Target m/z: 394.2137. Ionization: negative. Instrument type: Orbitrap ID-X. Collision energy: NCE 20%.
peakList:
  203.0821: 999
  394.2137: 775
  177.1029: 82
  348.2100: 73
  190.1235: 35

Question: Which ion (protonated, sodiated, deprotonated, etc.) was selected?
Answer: [M-H]-
Question: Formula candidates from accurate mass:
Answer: C23H29N3O3 (+0.2 ppm), C16H35ClN5O2P (-1.8 ppm), C21H34NO4P (-4.0 ppm); 26 CHNOPSFCl formulas within 5 ppm
Question: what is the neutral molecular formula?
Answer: C23H29N3O3
Question: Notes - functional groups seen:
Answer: amide; alcohol; tertiary amine; benzene ring; piperidine
Question: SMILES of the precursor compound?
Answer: N(Cc1ccccc1)C(=O)C(C)NC(=O)C(c1ccccc1)N1CCC(O)CC1
